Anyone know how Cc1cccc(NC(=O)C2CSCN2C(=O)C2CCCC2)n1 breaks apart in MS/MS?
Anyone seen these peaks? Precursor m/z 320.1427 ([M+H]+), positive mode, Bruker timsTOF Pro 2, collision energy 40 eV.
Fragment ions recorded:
**large [30-100%]** 69.070 [C5H9+], 88.022 [C3H6NS+], 97.065 [C6H9O+], 109.076 [C6H9N2+], 121.077 [C7H9N2+]
**medium [5-30%]** 92.049 [C6H6N+], 135.056 [C7H7N2O+], 166.087 [C9H12NO2+], 178.098 [C9H12N3O+], 187.123, 190.098 [C10H12N3O+], 224.086 [C10H14N3OS+]
CCS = 176.1
